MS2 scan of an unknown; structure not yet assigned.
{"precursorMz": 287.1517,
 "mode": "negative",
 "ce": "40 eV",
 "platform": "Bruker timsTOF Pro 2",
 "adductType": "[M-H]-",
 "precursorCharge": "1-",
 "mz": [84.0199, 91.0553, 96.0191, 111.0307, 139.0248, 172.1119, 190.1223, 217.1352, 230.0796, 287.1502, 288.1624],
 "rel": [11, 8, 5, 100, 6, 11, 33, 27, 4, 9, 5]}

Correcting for [M-H]-, the parent compound comes out at 287.1517 + 1.0073 = 288.1590 Da.
Of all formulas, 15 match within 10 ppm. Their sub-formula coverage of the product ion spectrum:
C15H20N4O2 +1.2 ppm, 98%
C12H21FN4O3 -2.7 ppm, 91%
C10H21ClN8 +4.2 ppm, 89%
C8H17FN10O +6.6 ppm, 98%
Candidate C15H20N4O2 preferred (+1.2 ppm, RDBE 8); candidates such as C8H17FN10O achieve the same coverage only with more heteroatom kinds.
Diagnostic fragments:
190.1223 C12H16NO-, loss of C3H3N3O
172.1119 C12H14N-, loss of C3H5N3O2
139.0248 C4H3N4O2-, loss of C11H16
111.0307 C3H3N4O-, loss of C12H16O
96.0191 C3H2N3O-, loss of C12H17NO
91.0553 C7H7-, loss of C8H12N4O2
84.0199 C2H2N3O-, loss of C13H17NO
Substructure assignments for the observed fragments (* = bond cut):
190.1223 *NC(=O)c1ccccc1CC(C)(C)C
139.0248 *C(=O)NCc1n[nH]c(=O)[nH]1
111.0307 *NCc1n[nH]c(=O)[nH]1
96.0191 *Cc1n[nH]c(=O)[nH]1
Confirmed: CC(C)(C)Cc1ccccc1C(=O)NCc1n[nH]c(=O)[nH]1 (C15H20N4O2).
